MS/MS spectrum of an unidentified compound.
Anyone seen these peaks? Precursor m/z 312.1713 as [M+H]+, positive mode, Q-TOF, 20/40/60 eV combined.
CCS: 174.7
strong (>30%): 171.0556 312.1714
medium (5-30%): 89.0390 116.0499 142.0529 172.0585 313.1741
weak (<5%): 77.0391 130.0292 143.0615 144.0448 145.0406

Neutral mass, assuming [M+H]+: 312.1713 - 1.0073 = 311.1640 Da.
Got 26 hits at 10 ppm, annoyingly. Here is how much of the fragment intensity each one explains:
C18H21N3O2 +2.1 ppm, 79%
C8H19F2N9O2 +3.4 ppm, 60%
C11H26FN5S2 +8.5 ppm, 52%
Since C18H21N3O2 explains more fragment intensity than any rival, it was chosen (+2.1 ppm, RDBE 10).
Main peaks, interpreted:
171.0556 C10H7N2O+, loss of C8H15NO
145.0406 C8H5N2O+, loss of C10H17NO
143.0615 C9H7N2+, loss of C9H15NO2
142.0529 C9H6N2+, loss of C9H16NO2
77.0391 C6H5+, loss of C12H17N3O2; phenyl
Cleaved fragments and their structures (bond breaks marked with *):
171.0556 *C(=O)c1ccnn1-c1ccccc1
143.0615 *c1ccnn1-c1ccccc1
142.0529 *c1ccnn1-c1ccccc1
77.0391 *c1ccccc1
So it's CC1CN(C(=O)c2ccnn2-c2ccccc2)CC2(CCC2)O1, which fits C18H21N3O2.
